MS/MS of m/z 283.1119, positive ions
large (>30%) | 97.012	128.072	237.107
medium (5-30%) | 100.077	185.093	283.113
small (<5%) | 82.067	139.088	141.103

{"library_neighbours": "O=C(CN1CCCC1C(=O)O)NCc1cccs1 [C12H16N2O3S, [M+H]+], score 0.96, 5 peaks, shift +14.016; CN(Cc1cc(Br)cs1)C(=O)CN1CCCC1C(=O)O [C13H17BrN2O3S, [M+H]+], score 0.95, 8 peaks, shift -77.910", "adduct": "[M+H]+", "neutral_mass": "282.1038", "formula": "C13H18N2O3S", "precursor_ion": "C13H19N2O3S+", "fragments": "237.107 C12H17N2OS+; 128.072 C6H10NO2+; 97.012 C5H5S+", "smiles": "CN(Cc1cccs1)C(=O)CN1CCCC1C(=O)O", "instrument": "Bruker timsTOF Pro 2", "collision_energy": "20 eV", "ccs": "164.1"}
